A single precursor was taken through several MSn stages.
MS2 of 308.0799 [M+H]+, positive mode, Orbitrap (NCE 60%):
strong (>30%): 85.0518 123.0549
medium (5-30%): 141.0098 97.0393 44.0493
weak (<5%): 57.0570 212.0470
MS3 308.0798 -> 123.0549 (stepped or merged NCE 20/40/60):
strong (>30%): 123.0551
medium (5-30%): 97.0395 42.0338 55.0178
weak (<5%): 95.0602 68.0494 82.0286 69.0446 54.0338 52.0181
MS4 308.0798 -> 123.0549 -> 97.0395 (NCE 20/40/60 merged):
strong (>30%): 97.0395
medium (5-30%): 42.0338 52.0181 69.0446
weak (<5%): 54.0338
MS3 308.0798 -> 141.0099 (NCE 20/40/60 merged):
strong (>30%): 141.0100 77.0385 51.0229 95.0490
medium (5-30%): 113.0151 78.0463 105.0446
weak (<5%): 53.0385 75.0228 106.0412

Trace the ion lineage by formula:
C14H15ClN3O3+ -(C8H8ClNO2)-> C6H7N2O+ -(C2H2)-> C4H5N2O+
C14H15ClN3O3+ -(C7H9N3O2)-> C7H6ClO+
FORMULA: C14H14ClN3O3
SMILES: O=C(COc1ccc(Cl)cc1)NCCn1ncccc1=O
